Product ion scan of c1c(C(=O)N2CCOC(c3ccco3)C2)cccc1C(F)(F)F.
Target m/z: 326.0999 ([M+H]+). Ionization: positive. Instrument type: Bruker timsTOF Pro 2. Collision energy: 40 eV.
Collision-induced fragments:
mass/charge,abundance [%],assignment
122.0608,6,
145.0267,37,C7H4F3+
153.0786,2,C8H11NO2+
173.0222,100,
217.0479,6,C10H8F3O2+
CCS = 167.7
